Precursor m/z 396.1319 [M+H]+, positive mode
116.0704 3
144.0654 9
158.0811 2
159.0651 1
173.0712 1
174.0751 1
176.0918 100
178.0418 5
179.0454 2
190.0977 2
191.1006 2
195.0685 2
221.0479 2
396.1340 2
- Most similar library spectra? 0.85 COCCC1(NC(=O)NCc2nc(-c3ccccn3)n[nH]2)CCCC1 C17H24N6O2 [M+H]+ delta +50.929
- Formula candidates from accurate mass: C18H22ClN3O5 (-0.4 ppm), C9H15F6N9O2 (-1.7 ppm), C15H13F4N9 (+4.1 ppm); 71 CHNOPSFCl formulas within 5 ppm
- What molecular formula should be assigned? C18H22ClN3O5
- Which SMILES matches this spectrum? COC(=O)CCC(NC(=O)NCCc1c[nH]c2ccc(Cl)cc12)C(=O)OC
- Which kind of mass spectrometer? Orbitrap ID-X
- Collision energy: 15% (normalized)
